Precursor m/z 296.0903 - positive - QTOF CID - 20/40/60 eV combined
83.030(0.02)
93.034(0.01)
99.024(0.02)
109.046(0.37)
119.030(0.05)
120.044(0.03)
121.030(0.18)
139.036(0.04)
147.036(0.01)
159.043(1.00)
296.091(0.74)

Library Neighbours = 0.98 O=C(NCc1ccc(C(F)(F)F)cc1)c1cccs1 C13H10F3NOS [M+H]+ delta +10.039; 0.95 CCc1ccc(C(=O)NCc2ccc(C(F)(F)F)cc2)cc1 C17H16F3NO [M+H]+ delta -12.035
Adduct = [M+H]+
Candidate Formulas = C9H18Cl2F3N3 (+0.1 ppm), C15H12F3NO2 (+3.4 ppm), C7H16F3N3O4S (+5.6 ppm), C13H17N3OS2 (+5.8 ppm); 43 CHNOPSFCl formulas within 10 ppm
Formula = C15H12F3NO2
Fragments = 159.043 C8H6F3+, 121.030 C7H5O2+, 120.044 C7H6NO+
Groups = amide; phenol; benzene ring; trifluoromethyl
Smiles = O=C(NCc1ccc(C(F)(F)F)cc1)c1ccccc1O
